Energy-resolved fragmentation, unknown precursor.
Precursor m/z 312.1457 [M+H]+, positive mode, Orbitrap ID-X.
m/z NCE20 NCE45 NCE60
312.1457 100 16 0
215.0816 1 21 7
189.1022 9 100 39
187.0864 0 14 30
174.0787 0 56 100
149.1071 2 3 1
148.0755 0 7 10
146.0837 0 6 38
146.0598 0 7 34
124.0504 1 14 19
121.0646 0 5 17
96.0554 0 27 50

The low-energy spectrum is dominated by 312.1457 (C16H18N5O2+), the high-energy spectrum by 174.0787 (C10H10N2O+).
{"formula": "C16H17N5O2", "smiles": "COc1ccc(-c2cc(C(=O)Nc3cnn(C)c3)n(C)n2)cc1"}
